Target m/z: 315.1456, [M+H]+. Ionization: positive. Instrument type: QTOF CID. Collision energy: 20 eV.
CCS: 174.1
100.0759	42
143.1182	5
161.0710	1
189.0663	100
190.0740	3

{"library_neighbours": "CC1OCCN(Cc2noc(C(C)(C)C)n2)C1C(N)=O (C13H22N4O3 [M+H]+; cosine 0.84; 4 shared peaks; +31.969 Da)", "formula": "C16H18N4O3", "fragments": "189.0663 C10H9N2O2+, 100.0759 C5H10NO+", "rdbe": "10", "smiles": "CCn1c(=O)[nH]c2ccc(C(=O)N3CC(=O)N(C)C4CC43)cc21"}
